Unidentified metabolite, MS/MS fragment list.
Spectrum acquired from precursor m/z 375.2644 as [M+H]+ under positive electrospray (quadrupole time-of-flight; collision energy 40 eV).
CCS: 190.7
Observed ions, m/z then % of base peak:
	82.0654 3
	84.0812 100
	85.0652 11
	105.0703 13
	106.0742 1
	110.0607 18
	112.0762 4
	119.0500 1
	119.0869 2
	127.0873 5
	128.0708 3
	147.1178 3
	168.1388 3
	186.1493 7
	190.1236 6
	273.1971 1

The [M+H]+ assignment implies a neutral mass of 375.2644 - 1.0073 = 374.2571 Da.
Mass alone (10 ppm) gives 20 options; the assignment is C22H34N2O3, error +0.5 ppm, RDBE 7.
So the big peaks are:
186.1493 C10H20NO2+, loss of C12H15NO
110.0607 C6H8NO+, loss of C16H27NO2
105.0703 C8H9+, loss of C14H26N2O3
85.0652 C5H9O+, loss of C17H26N2O2
84.0812 C5H10N+, loss of C17H25NO3; tetrahydropyridinium (piperidine type)
Proposed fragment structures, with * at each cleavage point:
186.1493 *N1CCC(OCC2CCCO2)CC1
110.0607 *C(=O)N1CCC(*)CC1
85.0652 *CC1CCCO1
84.0812 *C1CCN(*)CC1
Best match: N-[2-methyl-2-(4-methylphenyl)propyl]-4-[(oxolan-2-yl)methoxy]piperidine-1-carboxamide (C22H34N2O3), SMILES Cc1ccc(C(C)(C)CNC(=O)N2CCC(OCC3CCCO3)CC2)cc1
